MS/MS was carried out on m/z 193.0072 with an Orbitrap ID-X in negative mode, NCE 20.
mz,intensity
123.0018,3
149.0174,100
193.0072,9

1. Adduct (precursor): [M-H]-
2. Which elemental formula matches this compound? C8H6N2O2S
3. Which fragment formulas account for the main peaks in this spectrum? 149.0174 C7H5N2S-
4. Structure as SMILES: Cc1nsc2ncc(C(=O)O)cc12
